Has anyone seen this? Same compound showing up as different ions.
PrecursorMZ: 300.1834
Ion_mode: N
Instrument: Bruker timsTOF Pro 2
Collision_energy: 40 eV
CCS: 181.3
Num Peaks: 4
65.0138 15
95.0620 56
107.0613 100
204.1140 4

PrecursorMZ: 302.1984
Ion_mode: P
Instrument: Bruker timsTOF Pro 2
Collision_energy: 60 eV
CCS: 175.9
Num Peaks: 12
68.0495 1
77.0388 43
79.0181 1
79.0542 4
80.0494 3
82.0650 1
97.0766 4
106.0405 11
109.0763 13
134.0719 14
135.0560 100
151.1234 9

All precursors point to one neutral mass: 301.1907 from 300.1834 as [M-H]-, 301.1911 from 302.1984 as [M+H]+.
Q: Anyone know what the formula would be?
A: C16H23N5O
Q: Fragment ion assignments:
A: from the [M+H]+ precursor, 151.1234 C9H15N2+; 135.0560 C7H7N2O+; 134.0719 C7H8N3+; 109.0763 C6H9N2+; 106.0405 C5H4N3+
Q: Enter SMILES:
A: C(C(C)CNC(=O)c1cc(C2CC2)[nH]n1)n1nc(C)cc1C
Q: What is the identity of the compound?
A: 5-cyclopropyl-N-[3-(3,5-dimethyl-1H-pyrazol-1-yl)-2-methylpropyl]-1H-pyrazole-3-carboxamide
